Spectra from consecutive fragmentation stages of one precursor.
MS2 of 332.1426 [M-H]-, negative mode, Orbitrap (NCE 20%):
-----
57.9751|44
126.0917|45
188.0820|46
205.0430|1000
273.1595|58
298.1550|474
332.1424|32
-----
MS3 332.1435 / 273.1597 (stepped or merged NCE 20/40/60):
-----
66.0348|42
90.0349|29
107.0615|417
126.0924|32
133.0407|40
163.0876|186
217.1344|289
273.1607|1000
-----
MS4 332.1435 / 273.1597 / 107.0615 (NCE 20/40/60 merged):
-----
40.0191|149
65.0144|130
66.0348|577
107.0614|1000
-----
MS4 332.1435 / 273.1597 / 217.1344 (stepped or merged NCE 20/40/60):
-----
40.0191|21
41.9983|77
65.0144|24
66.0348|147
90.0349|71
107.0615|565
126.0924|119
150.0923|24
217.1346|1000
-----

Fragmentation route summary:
C17H22N3O2S-, minus CHNS gives C16H21N2O2-, minus C10H14O2 gives C6H7N2-
C17H22N3O2S-, minus CHNS gives C16H21N2O2-, minus C3H4O gives C13H17N2O-
1. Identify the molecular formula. C17H23N3O2S
2. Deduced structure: CCC(=O)Nc1cccc(NC(=S)NC(=O)C2CCCCC2)c1
